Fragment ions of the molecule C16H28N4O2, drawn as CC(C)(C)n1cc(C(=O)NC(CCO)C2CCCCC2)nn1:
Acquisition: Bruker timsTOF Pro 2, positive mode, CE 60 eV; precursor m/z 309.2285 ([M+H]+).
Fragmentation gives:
m/z 68.0144 intensidad 7 | m/z 77.0398 intensidad 13 | m/z 79.0554 intensidad 41 | m/z 81.0710 intensidad 100 |
m/z 91.0553 intensidad 6 | m/z 93.0708 intensidad 9 | m/z 95.0865 intensidad 44 | m/z 96.0201 intensidad 46
Ion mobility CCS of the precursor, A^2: 183.1
